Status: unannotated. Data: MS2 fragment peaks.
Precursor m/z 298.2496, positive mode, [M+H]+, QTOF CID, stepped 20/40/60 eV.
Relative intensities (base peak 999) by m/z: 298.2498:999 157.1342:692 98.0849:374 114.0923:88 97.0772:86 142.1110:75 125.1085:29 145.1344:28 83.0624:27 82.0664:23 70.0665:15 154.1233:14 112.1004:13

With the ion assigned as [M+H]+, the free molecule has mass 298.2496 - 1.0073 = 297.2423.
Formula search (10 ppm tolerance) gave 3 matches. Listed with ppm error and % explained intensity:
C16H31N3O2 +2.3 ppm, 98%
C9H28FN9O +7.5 ppm, 2%
C11H29F2N7 -9.8 ppm, 3%
The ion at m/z 157.1342 discriminates the candidates: C16H31N3O2 gives C8H17N2O+, while C11H29F2N7 offers no subformula.
Looks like C16H31N3O2 is the answer: fragments fit, +2.3 ppm, RDBE 3.
Fragment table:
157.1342 C8H17N2O+, loss of C8H15NO
142.1110 C7H14N2O+, loss of C9H18NO
114.0923 C6H12NO+, loss of C10H20N2O
98.0849 C5H10N2+, loss of C11H22NO2
97.0772 C5H9N2+, loss of C11H23NO2
The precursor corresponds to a C16H31N3O2 species with structure COCCN1CCN(CCC(=O)NC2CCCCC2)CC1.
